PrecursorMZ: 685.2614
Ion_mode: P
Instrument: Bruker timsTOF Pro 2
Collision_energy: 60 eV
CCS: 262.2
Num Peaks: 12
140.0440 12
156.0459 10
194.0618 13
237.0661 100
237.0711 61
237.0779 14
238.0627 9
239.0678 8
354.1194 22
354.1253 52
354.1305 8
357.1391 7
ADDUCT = [2M+Na]+
FORMULA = C17H21N3O2S
PRECURSOR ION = C34H42N6NaO4S2+
SMILES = Cc1ccccc1-c1nnc(SCC(=O)NC2CCCCC2)o1
NAME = N-cyclohexyl-2-{[5-(2-methylphenyl)-1,3,4-oxadiazol-2-yl]sulfanyl}acetamide
